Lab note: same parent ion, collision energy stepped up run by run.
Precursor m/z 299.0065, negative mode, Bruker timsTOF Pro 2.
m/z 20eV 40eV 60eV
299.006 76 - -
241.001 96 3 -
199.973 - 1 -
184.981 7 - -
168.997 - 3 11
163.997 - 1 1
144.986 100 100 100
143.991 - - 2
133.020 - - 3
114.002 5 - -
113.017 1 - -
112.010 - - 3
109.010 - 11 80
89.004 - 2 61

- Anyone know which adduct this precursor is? [M-H]-
- Product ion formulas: 241.001 C10H7ClFN2S-, 144.986 C6H3ClFO-, 109.010 C6H2FO-, 89.004 C6HO-
- Best-fit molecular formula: C12H10ClFN2O2S
- Propose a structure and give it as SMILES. Cc1ncsc1NC(=O)COc1ccc(F)c(Cl)c1
- Best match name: 2-(3-chloro-4-fluorophenoxy)-N-(4-methyl-1,3-thiazol-5-yl)acetamide
